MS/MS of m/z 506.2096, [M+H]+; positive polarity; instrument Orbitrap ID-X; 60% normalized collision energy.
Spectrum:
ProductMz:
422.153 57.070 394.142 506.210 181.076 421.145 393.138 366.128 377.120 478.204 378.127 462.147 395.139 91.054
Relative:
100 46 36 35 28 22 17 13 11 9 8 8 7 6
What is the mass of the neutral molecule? 505.2026. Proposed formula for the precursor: C29H25FN7O+. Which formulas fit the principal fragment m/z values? 462.147 C26H17FN7O+, 422.153 C24H17FN7+, 394.142 C22H16N7O+, 57.070 C4H9+. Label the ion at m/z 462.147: C26H17FN7O+. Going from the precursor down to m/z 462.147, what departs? C3H8. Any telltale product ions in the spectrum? 57.070 = butyl cation. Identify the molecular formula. C29H24FN7O. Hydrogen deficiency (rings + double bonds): 21. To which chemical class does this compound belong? Pyridines and derivatives / Phenylpyridines. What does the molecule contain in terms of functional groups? amide, benzene ring, pyridine, imidazole, pyrazole, aryl fluoride. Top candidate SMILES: CC(C)CC(=O)Nc1cncc(-c2ccc3[nH]nc(-c4nc5c(-c6cccc(F)c6)cncc5[nH]4)c3c2)c1. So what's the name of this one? Adavivint.
